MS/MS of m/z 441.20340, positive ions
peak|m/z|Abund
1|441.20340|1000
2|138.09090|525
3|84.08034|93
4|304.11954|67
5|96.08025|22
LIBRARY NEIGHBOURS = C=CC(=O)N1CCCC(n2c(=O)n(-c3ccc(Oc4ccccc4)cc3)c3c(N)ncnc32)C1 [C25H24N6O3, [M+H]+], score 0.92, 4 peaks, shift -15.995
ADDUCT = [M+H]+
NEUTRAL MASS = 440.1961
FORMULA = C25H24N6O2
FRAGMENTS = 304.11954 C17H14N5O+; 138.09090 C8H12NO+; 84.08034 C5H10N+
DIAGNOSTIC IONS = 84.08034 = tetrahydropyridinium (piperidine type)
SMILES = C=CC(=O)N1CCCC(n2nc(-c3ccc(Oc4ccccc4)cc3)c3c(N)ncnc32)C1
NAME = Ibrutinib
INSTRUMENT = Orbitrap ID-X
COLLISION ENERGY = NCE 20
